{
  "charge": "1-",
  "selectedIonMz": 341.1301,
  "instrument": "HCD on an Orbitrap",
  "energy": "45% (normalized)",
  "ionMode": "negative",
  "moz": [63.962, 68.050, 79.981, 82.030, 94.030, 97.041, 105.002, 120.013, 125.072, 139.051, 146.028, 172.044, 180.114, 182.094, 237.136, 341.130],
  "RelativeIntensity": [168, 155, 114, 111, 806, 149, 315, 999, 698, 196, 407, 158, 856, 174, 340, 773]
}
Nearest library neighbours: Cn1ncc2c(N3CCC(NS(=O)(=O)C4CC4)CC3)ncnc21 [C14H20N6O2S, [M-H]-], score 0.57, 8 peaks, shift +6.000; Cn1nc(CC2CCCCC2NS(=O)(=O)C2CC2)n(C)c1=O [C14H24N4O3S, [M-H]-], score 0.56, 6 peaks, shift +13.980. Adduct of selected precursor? [M-H]-. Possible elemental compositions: C7H19F5N8S (+0.1 ppm), C14H22N4O4S (+3.5 ppm), C17H19ClN6 (+4.1 ppm); 35 CHNOPSFCl formulas within 5 ppm. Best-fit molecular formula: C14H22N4O4S. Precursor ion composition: C14H21N4O4S-. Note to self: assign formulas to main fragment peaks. 237.136 C11H17N4O2-, 182.094 C8H12N3O2-, 180.114 C9H14N3O-, 146.028 C5H8NO2S-, 139.051 C6H7N2O2-, 120.013 C3H6NO2S-, 105.002 C3H5O2S-, 63.962 O2S-. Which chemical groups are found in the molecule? sulfonamide; piperidine; pyrimidine. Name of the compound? N-[1-(1,3-dimethyl-2,4-dioxo-1,2,3,4-tetrahydropyrimidin-5-yl)piperidin-4-yl]cyclopropanesulfonamide. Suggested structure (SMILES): Cn1cc(N2CCC(NS(=O)(=O)C3CC3)CC2)c(=O)n(C)c1=O.
